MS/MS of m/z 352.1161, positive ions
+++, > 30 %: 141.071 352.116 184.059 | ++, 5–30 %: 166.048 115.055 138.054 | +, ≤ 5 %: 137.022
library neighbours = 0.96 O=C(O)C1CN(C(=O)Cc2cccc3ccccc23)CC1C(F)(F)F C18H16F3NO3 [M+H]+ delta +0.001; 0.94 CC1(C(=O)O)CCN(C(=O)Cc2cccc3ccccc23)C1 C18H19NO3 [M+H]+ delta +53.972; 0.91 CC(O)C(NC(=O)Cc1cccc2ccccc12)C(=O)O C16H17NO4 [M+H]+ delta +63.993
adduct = [M+H]+
formula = C18H16F3NO3
rdbe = 10
groups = carboxylic acid, amide, benzene ring, pyrrolidine, trifluoromethyl
smiles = O=C(O)C1CN(C(=O)Cc2ccc3ccccc3c2)CC1C(F)(F)F
instrument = Bruker timsTOF Pro 2
collision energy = stepped 20/40/60 eV
ccs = 178.8
